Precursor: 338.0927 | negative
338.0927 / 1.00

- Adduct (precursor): [M-H]-
- MolecularFormula: C13H17N5O4S
- Instrument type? Orbitrap ID-X
- Which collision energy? 20% (normalized)
